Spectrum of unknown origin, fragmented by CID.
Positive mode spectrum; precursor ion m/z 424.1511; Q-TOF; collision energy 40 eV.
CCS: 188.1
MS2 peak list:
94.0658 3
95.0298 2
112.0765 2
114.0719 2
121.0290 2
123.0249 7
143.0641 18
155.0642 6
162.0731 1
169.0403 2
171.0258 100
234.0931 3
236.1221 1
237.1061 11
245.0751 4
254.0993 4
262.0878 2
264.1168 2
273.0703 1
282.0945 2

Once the [M+H]+ adduct is accounted for, M = 424.1511 - 1.0073 = 423.1438 Da.
Formula: C20H23F2N3O3S, +2.4 ppm, RDBE 10 (one of 183 candidates at 10 ppm).
Product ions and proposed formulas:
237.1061 C12H17N2OS+, loss of C8H7F2NO2
155.0642 C7H11N2S+, loss of C13H13F2NO3
143.0641 C6H11N2S+, loss of C14H13F2NO3
Substructures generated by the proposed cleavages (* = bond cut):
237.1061 *CCCC(C*)C(=O)Nc1nc(C(C)C)cs1
143.0641 *Nc1nc(C(C)C)cs1
Spectrum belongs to 1-[2-(difluoromethoxy)benzoyl]-N-[4-(propan-2-yl)-1,3-thiazol-2-yl]piperidine-3-carboxamide (C20H23F2N3O3S); structure given as CC(C)c1csc(NC(=O)C2CCCN(C(=O)c3ccccc3OC(F)F)C2)n1.
